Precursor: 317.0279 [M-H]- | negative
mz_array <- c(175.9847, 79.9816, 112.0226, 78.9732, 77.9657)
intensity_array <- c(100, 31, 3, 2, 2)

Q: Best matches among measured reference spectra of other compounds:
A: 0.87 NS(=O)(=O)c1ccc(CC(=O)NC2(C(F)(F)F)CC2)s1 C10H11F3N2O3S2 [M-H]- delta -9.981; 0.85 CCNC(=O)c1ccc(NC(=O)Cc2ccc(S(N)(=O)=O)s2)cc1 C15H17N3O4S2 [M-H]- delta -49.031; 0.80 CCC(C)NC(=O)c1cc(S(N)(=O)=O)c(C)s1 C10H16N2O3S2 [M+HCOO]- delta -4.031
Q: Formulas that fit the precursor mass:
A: C11H14N2O5S2 (+2.4 ppm), C16H8F2O5 (+3.8 ppm), C17H9F3OS (+8.0 ppm), C7H7F5N6OS (+9.3 ppm); 88 CHNOPSFCl formulas within 10 ppm
Q: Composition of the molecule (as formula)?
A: C11H14N2O5S2
Q: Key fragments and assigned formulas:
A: 175.9847 C5H6NO2S2-, 79.9816 H2NO2S-
Q: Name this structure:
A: 1-(5-methyl-4-sulfamoylthiophene-2-carbonyl)pyrrolidine-3-carboxylic acid
Q: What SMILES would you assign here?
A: Cc1sc(C(=O)N2CCC(C(=O)O)C2)cc1S(N)(=O)=O
Q: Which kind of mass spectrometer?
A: Bruker timsTOF Pro 2
Q: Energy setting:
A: 40 eV
Q: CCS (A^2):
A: 163.9
